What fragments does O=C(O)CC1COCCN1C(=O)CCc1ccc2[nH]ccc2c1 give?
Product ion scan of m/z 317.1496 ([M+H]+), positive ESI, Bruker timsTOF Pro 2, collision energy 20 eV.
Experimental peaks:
- Moderate, 5-30%: 86.0602 [C4H8NO+], 257.1284 [C15H17N2O2+], 299.1397 [C17H19N2O3+], 317.1499 [C17H21N2O4+]
- Intense, 30-100%: 130.0657 [C9H8N+], 146.0817 [C6H12NO3+], 172.0763 [C11H10NO+]
CCS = 173.5
